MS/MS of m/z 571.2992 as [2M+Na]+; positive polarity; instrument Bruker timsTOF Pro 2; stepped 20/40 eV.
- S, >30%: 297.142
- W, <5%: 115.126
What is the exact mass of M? 274.1542. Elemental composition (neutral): C13H18N6O. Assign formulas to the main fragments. 297.142 C13H18N6NaO+.
